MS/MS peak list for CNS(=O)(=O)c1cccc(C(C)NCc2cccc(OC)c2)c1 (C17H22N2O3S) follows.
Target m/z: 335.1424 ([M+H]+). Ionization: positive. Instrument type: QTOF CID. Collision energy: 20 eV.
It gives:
# 30-100%
121.0653, 198.0573
# 5-30%
138.0930, 91.0534
# 0-5%
123.0683, 189.0451, 103.0547
CCS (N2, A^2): 183.7
